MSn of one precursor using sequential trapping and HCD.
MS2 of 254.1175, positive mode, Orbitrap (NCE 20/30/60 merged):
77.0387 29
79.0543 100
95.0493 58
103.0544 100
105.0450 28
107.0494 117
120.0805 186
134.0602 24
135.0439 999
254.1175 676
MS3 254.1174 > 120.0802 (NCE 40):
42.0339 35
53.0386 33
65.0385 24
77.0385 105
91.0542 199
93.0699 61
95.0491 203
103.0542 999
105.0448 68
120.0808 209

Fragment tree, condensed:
C16H16NO2+ -(C8H6O2)-> C8H10N+
adduct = [M+H]+
formula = C16H15NO2
smiles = c1cc(C2=NC(c3ccccc3)CO2)c(O)cc1C
